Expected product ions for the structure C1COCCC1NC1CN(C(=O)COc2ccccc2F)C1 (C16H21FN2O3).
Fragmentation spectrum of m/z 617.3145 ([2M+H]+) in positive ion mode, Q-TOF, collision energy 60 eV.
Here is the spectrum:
67.0550 23 C5H7+
70.0656 34 C4H8N+
85.0643 36 C5H9O+
96.0809 444 C6H10N+
110.0972 61 C7H12N+
125.0402 76 C7H6FO+
140.1076 999 C8H14NO+
225.1036 155 C11H14FN2O2+
CCS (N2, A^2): 246.1
